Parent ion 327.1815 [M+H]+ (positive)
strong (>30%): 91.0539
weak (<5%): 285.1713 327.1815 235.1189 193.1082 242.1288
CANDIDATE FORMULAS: C18H22N4O2 (-0.2 ppm), C9H24FN8O2P (-0.5 ppm), C18H30OS2 (+1.3 ppm), C15H23FN4O3 (-3.7 ppm); 17 CHNOPSFCl formulas within 5 ppm
FORMULA: C18H22N4O2
DIAGNOSTIC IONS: 91.0539 = benzyl/tropylium
RDBE: 10
GROUPS: amide; benzene ring; piperazine; pyrimidine
SMILES: CC(=O)N1CCN(c2nc(C)cc(OCc3ccccc3)n2)CC1
INSTRUMENT: Orbitrap ID-X
COLLISION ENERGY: NCE 30%
